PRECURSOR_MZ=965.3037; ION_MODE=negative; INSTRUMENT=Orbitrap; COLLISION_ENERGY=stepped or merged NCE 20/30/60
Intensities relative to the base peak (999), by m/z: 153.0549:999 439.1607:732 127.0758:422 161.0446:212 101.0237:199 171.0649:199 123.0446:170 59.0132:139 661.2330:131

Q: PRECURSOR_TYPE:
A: [M+Cl]-
Q: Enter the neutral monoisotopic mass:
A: 930.3369
Q: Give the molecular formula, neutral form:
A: C42H58O23
Q: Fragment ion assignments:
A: 171.0649 C8H11O4-, 161.0446 C6H9O5-, 101.0237 C4H5O3-
Q: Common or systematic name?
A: Gymnoside III
Q: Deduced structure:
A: c1cc(OC2OC(CO)C(O)C(O)C2O)ccc1COC(=O)C(CC(=O)OCc1ccc(OC2OC(CO)C(O)C(O)C2O)cc1)(CC(C)C)OC1OC(COC(C)=O)C(O)C(O)C1O
Q: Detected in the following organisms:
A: Gymnadenia conopsea
